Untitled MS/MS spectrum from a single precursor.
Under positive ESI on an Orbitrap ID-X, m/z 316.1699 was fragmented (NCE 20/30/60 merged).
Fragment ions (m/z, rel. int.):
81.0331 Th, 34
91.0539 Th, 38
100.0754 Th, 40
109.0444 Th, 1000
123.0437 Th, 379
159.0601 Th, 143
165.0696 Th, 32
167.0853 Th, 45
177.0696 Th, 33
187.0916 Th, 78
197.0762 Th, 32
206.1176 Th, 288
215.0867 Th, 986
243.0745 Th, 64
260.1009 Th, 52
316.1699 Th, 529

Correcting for [M+H]+, the parent compound comes out at 316.1699 - 1.0073 = 315.1626 Da.
15 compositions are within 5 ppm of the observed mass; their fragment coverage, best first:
C19H22FNO2 -2.6 ppm, 95%
C12H19F2N7O +2.2 ppm, 71%
C14H23ClFN5 +0.1 ppm, 62%
Only C19H22FNO2 explains m/z 206.1176, assigning it to C12H16NO2+; C12H19F2N7O does not.
With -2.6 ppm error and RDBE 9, C19H22FNO2 fits the fragments better than the alternatives.
Taking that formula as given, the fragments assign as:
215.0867 C14H12FO+, loss of C5H11NO
206.1176 C12H16NO2+, loss of C7H7F
187.0916 C13H12F+, loss of C6H11NO2
167.0853 C13H11+, loss of C6H12FNO2
109.0444 C7H6F+, loss of C12H17NO2; fluorobenzyl
Fragment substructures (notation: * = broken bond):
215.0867 *Cc1cccc(OCc2ccccc2F)c1
206.1176 *Oc1cccc(CNCC2CCCO2)c1
109.0444 *Cc1ccccc1F
Correct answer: Fc1ccccc1COc1cccc(CNCC2CCCO2)c1 with formula C19H22FNO2
